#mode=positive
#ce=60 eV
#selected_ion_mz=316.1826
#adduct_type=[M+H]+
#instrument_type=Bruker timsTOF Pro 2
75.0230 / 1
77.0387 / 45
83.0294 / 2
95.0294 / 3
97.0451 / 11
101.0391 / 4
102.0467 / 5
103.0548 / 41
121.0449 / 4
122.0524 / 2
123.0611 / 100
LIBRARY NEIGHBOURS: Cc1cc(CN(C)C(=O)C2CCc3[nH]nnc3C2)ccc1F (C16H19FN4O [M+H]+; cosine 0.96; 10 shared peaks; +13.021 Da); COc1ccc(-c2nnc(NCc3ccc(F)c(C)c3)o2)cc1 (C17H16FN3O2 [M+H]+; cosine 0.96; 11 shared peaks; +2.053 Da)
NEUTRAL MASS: 315.1747
CANDIDATE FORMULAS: C18H22FN3O (+2.0 ppm), C21H21N3 (+5.6 ppm), C13H25N5O2S (+7.7 ppm); 22 CHNOPSFCl formulas within 10 ppm
FORMULA: C18H22FN3O
PRECURSOR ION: C18H23FN3O+
GROUPS: lactam; benzene ring; pyrazole; aryl fluoride
SMILES: Cc1ccc(F)c(Cn2nc(C)c(C3CCCC(=O)N3)c2C)c1
